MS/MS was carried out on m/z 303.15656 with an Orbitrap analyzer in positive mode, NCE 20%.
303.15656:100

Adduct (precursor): [M+H]+
Possible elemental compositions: C14H18N6O2 (+0.5 ppm), C19H23FS (-3.9 ppm), C13H22F4O3 (-4.1 ppm), C12H23N4O3P (-4.9 ppm); 15 CHNOPSFCl formulas within 5 ppm
Which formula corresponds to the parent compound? C14H18N6O2
